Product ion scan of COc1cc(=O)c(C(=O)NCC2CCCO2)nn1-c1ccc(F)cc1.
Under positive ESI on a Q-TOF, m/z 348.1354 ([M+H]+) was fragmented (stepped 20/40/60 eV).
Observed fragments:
* [95.0295, 100] (C6H4F+)
* [348.1365, 71] (C17H19FN3O4+)
* [123.0358, 33]
* [247.0523, 30] (C12H8FN2O3+)
* [264.0789, 13] (C12H11FN3O3+)
* [111.0484, 9]
* [75.0231, 9] (C6H3+)
* [93.0574, 7] (C6H7N+)
* [85.0651, 5] (C5H9O+)
* [110.0404, 5]
* [74.0152, 4]
* [330.1262, 3] (C17H17FN3O3+)
* [110.0238, 2] (C5H4NO2+)
CCS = 183.4
